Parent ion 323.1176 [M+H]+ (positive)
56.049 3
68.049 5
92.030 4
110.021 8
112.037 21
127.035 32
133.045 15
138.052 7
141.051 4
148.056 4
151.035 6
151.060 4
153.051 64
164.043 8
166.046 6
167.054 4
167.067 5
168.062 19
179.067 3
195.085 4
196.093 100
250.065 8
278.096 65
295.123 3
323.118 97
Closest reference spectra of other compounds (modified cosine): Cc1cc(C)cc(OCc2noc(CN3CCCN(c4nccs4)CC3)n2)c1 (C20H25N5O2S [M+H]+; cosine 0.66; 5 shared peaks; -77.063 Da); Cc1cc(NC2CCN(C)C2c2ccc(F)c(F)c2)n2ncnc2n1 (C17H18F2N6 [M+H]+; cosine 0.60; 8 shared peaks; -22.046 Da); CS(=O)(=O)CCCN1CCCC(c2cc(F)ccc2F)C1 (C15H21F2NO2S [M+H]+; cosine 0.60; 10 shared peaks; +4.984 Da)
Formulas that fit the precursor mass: C14H15F5N2O (-0.4 ppm), C14H24ClO4P (+0.8 ppm), C10H21ClF2N2O5 (-1.2 ppm), C13H20ClFN2O4 (+2.4 ppm), C10H22F3N2O2PS (+3.6 ppm); 28 CHNOPSFCl formulas within 5 ppm
Best-fit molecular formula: C14H15F5N2O
Note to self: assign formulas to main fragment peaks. 278.096 C13H13F5N+, 196.093 C11H12F2N+, 153.051 C9H7F2+, 127.035 C7H5F2+, 112.037 C3H5F3N+
Which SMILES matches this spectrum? NC1CCC(c2cccc(F)c2F)CN(CC(F)(F)F)C1=O
What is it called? (3R,6S)-3-Amino-6-(2,3-difluorophenyl)-1-(2,2,2-trifluoroethyl)azepan-2-one
MS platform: Orbitrap ID-X, MSn scans merged into one pseudo-MS2
Energy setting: stepped or merged NCE 20/40/45/60
